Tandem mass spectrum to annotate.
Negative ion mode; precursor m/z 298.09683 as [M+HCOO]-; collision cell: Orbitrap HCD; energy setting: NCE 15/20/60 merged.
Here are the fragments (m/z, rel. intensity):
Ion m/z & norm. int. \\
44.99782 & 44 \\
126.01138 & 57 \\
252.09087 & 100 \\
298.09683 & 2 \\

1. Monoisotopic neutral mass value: 253.0982
2. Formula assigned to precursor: C13H17ClN3O3-
3. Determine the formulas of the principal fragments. 252.09087 C12H15ClN3O-; 126.01138 C6H5ClN-
4. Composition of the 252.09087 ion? C12H15ClN3O-
5. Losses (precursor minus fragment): CH2O2 (formic acid from the adduct) to 252.09087
6. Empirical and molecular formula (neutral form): C12H16ClN3O
7. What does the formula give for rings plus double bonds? 6
8. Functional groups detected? secondary amine; urea; benzene ring; piperidine; aryl chloride
9. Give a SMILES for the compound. O=C(Nc1cccc(Cl)c1)NC1CCNCC1
